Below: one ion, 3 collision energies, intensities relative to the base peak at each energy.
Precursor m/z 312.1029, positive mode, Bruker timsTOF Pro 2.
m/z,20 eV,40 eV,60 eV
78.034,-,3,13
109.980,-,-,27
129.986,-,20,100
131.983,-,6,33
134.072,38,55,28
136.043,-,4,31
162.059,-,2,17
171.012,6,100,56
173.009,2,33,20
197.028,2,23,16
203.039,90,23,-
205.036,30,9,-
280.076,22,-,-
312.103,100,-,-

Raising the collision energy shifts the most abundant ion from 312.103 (C13H16ClFN5O+) to 129.986 (C5H2ClFN+).
adduct: [M+H]+
formula: C13H15ClFN5O
smiles: n1c(C)n[nH]c1C1CC(OC)CN1c1ncc(Cl)cc1F
